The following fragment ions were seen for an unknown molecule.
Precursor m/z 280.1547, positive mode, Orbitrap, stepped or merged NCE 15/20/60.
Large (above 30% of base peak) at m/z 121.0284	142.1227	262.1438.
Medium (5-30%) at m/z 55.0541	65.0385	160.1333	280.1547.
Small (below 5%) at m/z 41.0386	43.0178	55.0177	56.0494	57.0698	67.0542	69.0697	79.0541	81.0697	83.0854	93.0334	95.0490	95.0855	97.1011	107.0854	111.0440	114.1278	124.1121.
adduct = [M+H]+
formula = C15H21NO4
smiles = O=C(O)CCCCCCCNC(=O)c1ccccc1O
name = Salcaprozic acid
